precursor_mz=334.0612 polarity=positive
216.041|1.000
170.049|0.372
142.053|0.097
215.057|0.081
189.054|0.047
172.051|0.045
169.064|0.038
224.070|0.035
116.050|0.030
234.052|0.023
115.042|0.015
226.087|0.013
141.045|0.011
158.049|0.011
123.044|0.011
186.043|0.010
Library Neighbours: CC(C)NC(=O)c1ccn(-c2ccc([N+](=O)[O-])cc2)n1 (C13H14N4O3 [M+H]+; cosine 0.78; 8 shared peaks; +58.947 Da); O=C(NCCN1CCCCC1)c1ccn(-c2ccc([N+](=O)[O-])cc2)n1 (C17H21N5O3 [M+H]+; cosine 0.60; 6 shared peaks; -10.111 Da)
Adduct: [M+H]+
Candidate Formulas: C14H17Cl2NO4 (+1.4 ppm), C13H11N5O4S (+2.2 ppm), C11H13FN3O6P (+4.0 ppm), C15H15ClF3NS (-8.0 ppm); 88 CHNOPSFCl formulas within 10 ppm
Formula: C13H11N5O4S
Precursor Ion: C13H12N5O4S+
Fragments: 172.051 C9H6N3O+
Smiles: c1(-c2ccn(-c3cccc([N+](=O)[O-])c3)n2)nc(CS(C)=O)no1
Name: 3-(methanesulfinylmethyl)-5-[1-(3-nitrophenyl)-1H-pyrazol-3-yl]-1,2,4-oxadiazole
Instrument: Bruker timsTOF Pro 2
Collision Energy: 40 eV
Ccs: 177.8
